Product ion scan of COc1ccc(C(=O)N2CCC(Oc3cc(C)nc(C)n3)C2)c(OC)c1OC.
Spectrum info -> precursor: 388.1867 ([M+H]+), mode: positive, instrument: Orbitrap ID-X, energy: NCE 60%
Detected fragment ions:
moz=84.0443 | intensity=0.14 | ion=C4H6NO+,
moz=106.0413 | intensity=0.05 | ion=C7H6O+,
moz=122.0363 | intensity=0.02 | ion=C7H6O2+,
moz=123.0441 | intensity=0.04 | ion=C7H7O2+,
moz=125.0709 | intensity=0.32 | ion=C6H9N2O+,
moz=134.0363 | intensity=0.05 | ion=C8H6O2+,
moz=151.0390 | intensity=0.18 | ion=C8H7O3+,
moz=152.0468 | intensity=0.33 | ion=C8H8O3+,
moz=162.0311 | intensity=0.05 | ion=C9H6O3+,
moz=167.0341 | intensity=0.03,
moz=180.0419 | intensity=0.13 | ion=C9H8O4+,
moz=195.0653 | intensity=1.00 | ion=C10H11O4+
